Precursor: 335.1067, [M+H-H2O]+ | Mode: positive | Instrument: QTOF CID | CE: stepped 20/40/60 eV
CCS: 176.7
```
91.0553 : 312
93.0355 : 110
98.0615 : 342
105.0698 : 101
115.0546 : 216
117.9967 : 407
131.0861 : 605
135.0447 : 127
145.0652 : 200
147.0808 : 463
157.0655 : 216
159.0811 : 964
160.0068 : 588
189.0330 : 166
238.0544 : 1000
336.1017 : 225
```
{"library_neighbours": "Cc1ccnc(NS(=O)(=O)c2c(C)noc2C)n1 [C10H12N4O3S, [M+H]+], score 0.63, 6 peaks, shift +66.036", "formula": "C16H20N2O5S", "fragments": "238.0544 C11H12NO3S+; 160.0068 C5H6NO3S+; 159.0811 C11H11O+; 147.0808 C10H11O+; 131.0861 C10H11+", "smiles": "Cc1ccc(CC(CNS(=O)(=O)c2c(C)noc2C)C(=O)O)cc1"}
